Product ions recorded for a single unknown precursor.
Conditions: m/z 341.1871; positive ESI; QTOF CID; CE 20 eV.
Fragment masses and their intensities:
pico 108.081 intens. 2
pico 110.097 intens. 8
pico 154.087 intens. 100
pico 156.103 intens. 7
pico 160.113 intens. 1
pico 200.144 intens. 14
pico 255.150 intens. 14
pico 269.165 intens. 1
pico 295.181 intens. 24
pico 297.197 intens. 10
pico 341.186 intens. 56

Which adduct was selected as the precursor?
[M+H]+
Which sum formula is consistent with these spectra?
C20H24N2O3
Compound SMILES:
O=C(O)C1CCC(C(=O)N2CC3(CCC3)c3ccccc32)N1C1CC1
